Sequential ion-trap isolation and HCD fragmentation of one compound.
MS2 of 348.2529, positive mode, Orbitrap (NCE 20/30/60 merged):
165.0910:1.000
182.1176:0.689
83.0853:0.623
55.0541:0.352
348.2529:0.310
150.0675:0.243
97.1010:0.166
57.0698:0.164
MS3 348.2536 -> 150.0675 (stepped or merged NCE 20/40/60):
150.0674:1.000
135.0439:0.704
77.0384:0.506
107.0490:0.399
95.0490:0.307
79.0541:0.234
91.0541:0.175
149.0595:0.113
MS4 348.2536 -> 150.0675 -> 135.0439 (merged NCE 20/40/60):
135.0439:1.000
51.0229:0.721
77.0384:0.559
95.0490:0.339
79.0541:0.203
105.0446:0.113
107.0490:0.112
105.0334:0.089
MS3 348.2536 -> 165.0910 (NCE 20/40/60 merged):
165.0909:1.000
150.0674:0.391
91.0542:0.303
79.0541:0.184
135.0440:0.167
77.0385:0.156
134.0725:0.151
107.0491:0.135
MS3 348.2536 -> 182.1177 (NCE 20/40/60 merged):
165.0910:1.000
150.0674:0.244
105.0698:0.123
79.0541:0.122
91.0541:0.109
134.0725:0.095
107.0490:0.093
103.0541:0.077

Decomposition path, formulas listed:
C21H34NO3+ -(C12H24NO)-> C9H10O2+ -(CH3)-> C8H7O2+
C21H34NO3+ -(C11H21NO)-> C10H13O2+
C21H34NO3+ -(C11H18O)-> C10H16NO2+
1. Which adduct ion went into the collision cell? [M+H]+
2. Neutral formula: C21H33NO3
3. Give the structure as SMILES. CCCCC1CCC(C(=O)NCCc2ccc(OC)c(OC)c2)CC1
